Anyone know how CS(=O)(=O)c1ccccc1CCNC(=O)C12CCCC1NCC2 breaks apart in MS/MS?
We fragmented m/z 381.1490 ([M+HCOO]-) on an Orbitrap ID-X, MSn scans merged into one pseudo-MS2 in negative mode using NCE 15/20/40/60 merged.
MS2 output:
44.998(999)
335.144(92)
169.033(81)
153.103(70)
381.149(31)
78.986(28)
